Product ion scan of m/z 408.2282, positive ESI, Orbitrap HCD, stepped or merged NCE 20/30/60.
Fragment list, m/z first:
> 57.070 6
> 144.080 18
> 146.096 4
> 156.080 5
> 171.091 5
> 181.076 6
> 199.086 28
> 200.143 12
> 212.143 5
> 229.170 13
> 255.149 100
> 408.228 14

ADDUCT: [M+H]+
FORMULA: C24H29N3O3
SMILES: COc1ccc(OC)c(NC(=O)N2CCc3cn(CC(C)C)c4cccc(c34)C2)c1
